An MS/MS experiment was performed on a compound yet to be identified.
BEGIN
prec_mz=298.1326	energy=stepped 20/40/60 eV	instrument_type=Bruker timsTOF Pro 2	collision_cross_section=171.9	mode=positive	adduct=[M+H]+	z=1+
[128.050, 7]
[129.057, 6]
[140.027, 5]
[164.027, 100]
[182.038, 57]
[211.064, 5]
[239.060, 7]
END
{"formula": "C14H20ClN3O2", "name": "2-{[5-chloro-2-(ethylamino)phenyl]formamido}-N-ethyl-N-methylacetamide", "smiles": "CCNc1ccc(Cl)cc1C(=O)NCC(=O)N(C)CC"}
